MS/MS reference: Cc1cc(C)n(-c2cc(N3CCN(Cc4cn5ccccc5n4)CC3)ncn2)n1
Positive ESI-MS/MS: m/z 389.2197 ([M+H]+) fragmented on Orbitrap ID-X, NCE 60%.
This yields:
131.060|1.00 (C8H7N2+)
105.044|0.10 (C6H5N2+)
216.125|0.05 (C11H14N5+)
